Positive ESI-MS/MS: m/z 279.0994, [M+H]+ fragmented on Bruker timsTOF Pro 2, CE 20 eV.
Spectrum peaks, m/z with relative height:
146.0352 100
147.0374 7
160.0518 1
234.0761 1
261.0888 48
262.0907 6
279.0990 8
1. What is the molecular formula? C14H10N6O
2. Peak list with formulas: 261.0888 C14H9N6+, 146.0352 C7H4N3O+
3. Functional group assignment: amide, benzene ring, pyrazole, pyrimidine
4. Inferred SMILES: O=C(Nc1cccc2cn[nH]c12)c1cnn2cccnc12
5. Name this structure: N-(1H-indazol-7-yl)pyrazolo[1,5-a]pyrimidine-3-carboxamide
